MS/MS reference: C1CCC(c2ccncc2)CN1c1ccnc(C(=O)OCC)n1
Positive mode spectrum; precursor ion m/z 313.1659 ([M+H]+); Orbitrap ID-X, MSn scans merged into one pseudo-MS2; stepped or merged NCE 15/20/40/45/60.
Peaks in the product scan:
<productMz>92.049 96.055 106.065 108.055 117.057 118.065 120.081 122.071 130.065 131.073 132.081 144.081 146.096 170.071 197.082 212.118 213.114 239.129 241.145 313.166</productMz>
<i>38 26 25 40 71 104 216 28 94 88 29 90 144 26 88 27 23 160 159 999</i>
<ion>"C6H6N+" "" "C7H8N+" "C5H6N3+" "C8H7N+" "C8H8N+" "C8H10N+" "C6H8N3+" "C9H8N+" "C9H9N+" "C9H10N+" "C10H10N+" "C10H12N+" "C10H8N3+" "C11H9N4+" "" "C12H13N4+" "C14H15N4+" "C14H17N4+" "C17H21N4O2+"</ion>
